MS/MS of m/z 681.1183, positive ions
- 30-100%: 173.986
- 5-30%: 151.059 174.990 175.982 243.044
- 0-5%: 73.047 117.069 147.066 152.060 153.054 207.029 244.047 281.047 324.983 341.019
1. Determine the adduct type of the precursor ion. [2M+H]+
2. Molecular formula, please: C14H16N2O4S2
3. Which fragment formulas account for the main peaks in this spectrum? 173.986 C5H4NO4S+; 151.059 C9H11S+
4. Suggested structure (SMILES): C1(c2ccc(C)s2)CCCN1C(=O)c1coc(S(N)(=O)=O)c1
5. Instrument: Bruker timsTOF Pro 2
6. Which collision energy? 60 eV
7. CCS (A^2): 241.3
